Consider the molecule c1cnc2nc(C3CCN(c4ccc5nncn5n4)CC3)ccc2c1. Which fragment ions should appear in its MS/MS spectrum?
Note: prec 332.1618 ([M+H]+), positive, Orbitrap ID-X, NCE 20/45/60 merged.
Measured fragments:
m/z,intensidad
98.0962,7
121.0507,5
131.0602,13
132.0680,15
157.0759,3
168.0681,7
169.0759,13
171.0916,11
181.0759,3
182.0838,3
183.0917,6
195.0916,6
197.1073,23
212.1181,2
332.1615,100
